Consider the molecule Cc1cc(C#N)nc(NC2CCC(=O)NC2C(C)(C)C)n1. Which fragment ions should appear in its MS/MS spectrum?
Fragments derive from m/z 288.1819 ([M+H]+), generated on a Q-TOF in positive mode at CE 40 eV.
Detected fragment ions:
strong (>30%): 98.060 [C5H8NO+] 135.067 [C6H7N4+] 173.083 [C9H9N4+]
medium (5-30%): 84.045 [C4H6NO+] 109.102 [C8H13+] 201.077 [C10H9N4O+]
weak (<5%): 187.098 [C10H11N4+]
